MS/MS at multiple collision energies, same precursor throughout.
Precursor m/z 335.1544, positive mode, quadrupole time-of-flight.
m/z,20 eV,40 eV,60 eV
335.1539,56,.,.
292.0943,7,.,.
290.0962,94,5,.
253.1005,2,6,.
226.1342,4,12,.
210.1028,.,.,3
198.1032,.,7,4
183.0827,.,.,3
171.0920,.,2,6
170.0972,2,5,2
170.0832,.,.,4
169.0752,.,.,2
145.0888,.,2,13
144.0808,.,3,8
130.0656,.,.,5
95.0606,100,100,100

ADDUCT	[M+H]+
FRAGMENTS	290.0962 C14H16N3O2S+; 226.1342 C14H16N3+; 145.0888 C10H11N+; 95.0606 C5H7N2+
FORMULA	C16H22N4O2S
NAME	N,N-dimethyl-1-[(1-methyl-1H-imidazol-2-yl)methyl]-1,2,3,4-tetrahydroquinoline-7-sulfonamide
SMILES	CN(C)S(=O)(=O)c1ccc2c(c1)N(Cc1nccn1C)CCC2
